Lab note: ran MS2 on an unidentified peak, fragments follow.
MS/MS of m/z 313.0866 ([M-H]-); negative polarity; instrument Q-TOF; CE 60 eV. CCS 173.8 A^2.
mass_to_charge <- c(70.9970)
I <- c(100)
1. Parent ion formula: C13H17N2O5S-
2. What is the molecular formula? C13H18N2O5S
3. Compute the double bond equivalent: 6
4. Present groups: carboxylic acid; amide; methoxy; morpholine; thiazole
5. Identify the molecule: 4-[2-(1-methoxyethyl)-4-methyl-1,3-thiazole-5-carbonyl]morpholine-2-carboxylic acid
6. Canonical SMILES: COC(C)c1nc(C)c(C(=O)N2CCOC(C(=O)O)C2)s1
